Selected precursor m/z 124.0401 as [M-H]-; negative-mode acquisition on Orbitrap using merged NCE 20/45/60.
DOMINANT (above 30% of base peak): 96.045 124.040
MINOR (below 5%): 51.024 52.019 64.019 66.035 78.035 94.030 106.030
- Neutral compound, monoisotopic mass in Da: 125.0477
- Assign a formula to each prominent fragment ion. 106.030 C6H4NO-; 96.045 C5H6NO-; 94.030 C5H4NO-
- Which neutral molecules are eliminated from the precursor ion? H2O (water) to 106.030, CO (carbon monoxide) to 96.045, CH2O (formaldehyde) to 94.030
- Elemental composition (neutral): C6H7NO2
- Ontology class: Organoheterocyclic compounds > Pyridines and derivatives > Hydroxypyridines
- Enter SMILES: OCc1ccc(O)cn1
- Proper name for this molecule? 6-(hydroxymethyl)pyridin-3-ol
